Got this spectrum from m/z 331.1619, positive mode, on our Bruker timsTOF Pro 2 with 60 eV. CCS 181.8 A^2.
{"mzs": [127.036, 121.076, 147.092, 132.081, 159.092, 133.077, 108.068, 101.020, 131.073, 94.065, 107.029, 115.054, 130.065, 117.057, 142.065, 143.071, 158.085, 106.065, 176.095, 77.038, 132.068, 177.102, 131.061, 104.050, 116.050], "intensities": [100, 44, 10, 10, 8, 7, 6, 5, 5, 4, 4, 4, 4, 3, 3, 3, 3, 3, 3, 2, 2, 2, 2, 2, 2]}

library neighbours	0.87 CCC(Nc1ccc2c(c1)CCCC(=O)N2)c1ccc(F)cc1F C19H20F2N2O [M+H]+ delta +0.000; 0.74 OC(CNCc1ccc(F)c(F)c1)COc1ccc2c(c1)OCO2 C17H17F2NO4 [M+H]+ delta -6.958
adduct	[M+H]+
neutral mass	330.1544
candidate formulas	C19H20F2N2O (+0.8 ppm), C17H25F2O2P (-4.2 ppm), C12H17F3N8 (+5.4 ppm), C12H23N6O3P (-7.0 ppm); 44 CHNOPSFCl formulas within 10 ppm
formula	C19H20F2N2O
precursor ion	C19H21F2N2O+
smiles	CCC(Nc1ccc2c(c1)CCCC(=O)N2)c1cc(F)ccc1F
